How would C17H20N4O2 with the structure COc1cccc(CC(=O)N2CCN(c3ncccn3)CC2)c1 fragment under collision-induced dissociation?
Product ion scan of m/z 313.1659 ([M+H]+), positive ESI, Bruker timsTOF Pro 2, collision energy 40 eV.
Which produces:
DOMINANT (>30%): [121.065 122.072]
INTERMEDIATE (5-30%): [91.055 165.114]
MINOR (<5%): [77.039 95.061 148.087]
